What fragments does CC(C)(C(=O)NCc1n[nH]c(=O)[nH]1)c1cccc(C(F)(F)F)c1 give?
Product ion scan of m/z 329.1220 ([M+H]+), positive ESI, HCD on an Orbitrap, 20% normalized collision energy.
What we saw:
mass;norm. int.;Ion
98.035;5.4;C3H4N3O+
115.061;28.5;C3H7N4O+
167.067;28.1;C10H9F2+
187.073;100.0;C10H10F3+
241.108;8.0;C13H13N4O+
261.114;4.2;C13H14FN4O+
281.121;8.0;C13H15F2N4O+
309.116;23.0;C14H15F2N4O2+
329.121;14.0;C14H16F3N4O2+
